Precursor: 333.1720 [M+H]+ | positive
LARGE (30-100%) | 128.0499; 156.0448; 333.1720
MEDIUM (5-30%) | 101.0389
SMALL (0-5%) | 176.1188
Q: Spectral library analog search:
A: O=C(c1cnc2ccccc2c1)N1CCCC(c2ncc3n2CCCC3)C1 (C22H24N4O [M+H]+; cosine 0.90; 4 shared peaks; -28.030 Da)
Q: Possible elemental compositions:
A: C20H20N4O (+3.0 ppm), C16H28O5S (-3.1 ppm), C12H24N6O3S (+5.0 ppm), C10H26F2N6S2 (+5.7 ppm); 40 CHNOPSFCl formulas within 10 ppm
Q: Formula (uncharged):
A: C20H20N4O
Q: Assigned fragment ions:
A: 156.0448 C10H6NO+, 128.0499 C9H6N+
Q: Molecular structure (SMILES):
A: Cc1ccnc(N2CCN(C(=O)c3cncc4ccccc34)CC2)c1
Q: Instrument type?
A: Bruker timsTOF Pro 2
Q: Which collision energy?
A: 20/40/60 eV combined
Q: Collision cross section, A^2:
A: 179.1
